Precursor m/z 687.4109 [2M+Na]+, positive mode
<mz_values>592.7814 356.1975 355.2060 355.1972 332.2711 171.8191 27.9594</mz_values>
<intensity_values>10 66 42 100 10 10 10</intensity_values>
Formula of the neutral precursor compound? C19H28N2O3
What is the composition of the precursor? C38H56N4NaO6+
Ring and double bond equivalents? 7
MS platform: Bruker timsTOF Pro 2
Energy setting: 20 eV
Collision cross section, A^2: 248.9
